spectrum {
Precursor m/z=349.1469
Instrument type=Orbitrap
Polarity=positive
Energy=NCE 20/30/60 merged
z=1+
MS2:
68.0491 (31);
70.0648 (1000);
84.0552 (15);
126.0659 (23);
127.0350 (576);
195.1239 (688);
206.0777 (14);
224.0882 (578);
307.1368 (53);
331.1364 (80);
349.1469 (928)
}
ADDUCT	[M+H]+
PRECURSOR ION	C17H19F2N4O2+
FRAGMENTS	331.1364 C17H17F2N4O+; 224.0882 C12H12F2NO+; 195.1239 C9H15N4O+; 127.0350 C7H5F2+; 70.0648 C4H8N+
FORMULA	C17H18F2N4O2
GROUPS	amide, benzene ring, pyrrolidine, pyrazole, aryl fluoride
SMILES	CC(=O)Nc1cnn(C2CCN(C(=O)Cc3ccc(F)cc3F)C2)c1
